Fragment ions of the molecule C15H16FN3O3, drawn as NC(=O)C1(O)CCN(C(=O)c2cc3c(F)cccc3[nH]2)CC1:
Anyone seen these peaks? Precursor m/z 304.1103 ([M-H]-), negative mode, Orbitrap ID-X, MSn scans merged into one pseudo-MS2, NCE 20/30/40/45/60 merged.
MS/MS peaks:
S, >30%: 177.047	134.041	114.035	41.998
M, 5-30%: 304.110
W, <5%: 259.088	64.019
